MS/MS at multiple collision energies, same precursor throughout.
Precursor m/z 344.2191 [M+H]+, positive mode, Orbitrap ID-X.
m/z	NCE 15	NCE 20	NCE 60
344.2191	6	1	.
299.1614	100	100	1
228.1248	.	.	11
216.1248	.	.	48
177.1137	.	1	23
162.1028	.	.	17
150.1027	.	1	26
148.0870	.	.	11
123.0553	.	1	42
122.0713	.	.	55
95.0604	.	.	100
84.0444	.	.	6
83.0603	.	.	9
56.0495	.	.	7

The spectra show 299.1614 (C15H19N6O+) as the strongest signal at low energy, with 95.0604 (C5H7N2+) taking its place at high energy.
1. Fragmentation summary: 299.1614 C15H19N6O+; 228.1248 C12H14N5+; 216.1248 C11H14N5+; 177.1137 C9H13N4+; 162.1028 C9H12N3+; 150.1027 C8H12N3+; 148.0870 C8H10N3+; 123.0553 C6H7N2O+
2. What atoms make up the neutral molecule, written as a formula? C17H25N7O
3. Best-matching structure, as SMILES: CN(C)C(C(=O)N1CCCC(c2ccnc(N)n2)C1)c1cncn1C
